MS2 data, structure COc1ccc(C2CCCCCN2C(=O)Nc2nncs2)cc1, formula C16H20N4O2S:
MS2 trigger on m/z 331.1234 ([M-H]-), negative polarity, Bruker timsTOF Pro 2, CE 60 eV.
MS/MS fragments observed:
118.029;17
119.050;44 [C8H7O-]
134.025;29
146.061;100 [C9H8NO-]
188.105;2
189.116;4
230.107;6 [C13H14N2O2-]
272.141;4
Ion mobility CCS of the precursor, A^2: 186.3
